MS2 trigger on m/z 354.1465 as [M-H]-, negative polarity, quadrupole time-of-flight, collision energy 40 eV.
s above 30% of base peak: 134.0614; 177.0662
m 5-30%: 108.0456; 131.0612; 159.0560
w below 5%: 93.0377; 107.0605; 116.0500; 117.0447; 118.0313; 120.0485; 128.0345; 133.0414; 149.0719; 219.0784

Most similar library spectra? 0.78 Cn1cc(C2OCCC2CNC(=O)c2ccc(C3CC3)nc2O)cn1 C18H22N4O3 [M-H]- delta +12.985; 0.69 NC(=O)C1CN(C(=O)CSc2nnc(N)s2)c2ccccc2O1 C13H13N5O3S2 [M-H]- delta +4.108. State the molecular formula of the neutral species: C19H21N3O4. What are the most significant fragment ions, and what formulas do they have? 177.0662 C9H9N2O2-, 159.0560 C9H7N2O-, 149.0719 C8H9N2O-, 134.0614 C8H8NO-, 131.0612 C8H7N2-, 118.0313 C7H4NO-, 116.0500 C8H6N-, 108.0456 C6H6NO-. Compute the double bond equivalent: 11. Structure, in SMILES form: CC(=O)N1CC(C(=O)NCc2c(C)cc(C)[nH]c2=O)Oc2ccccc21.
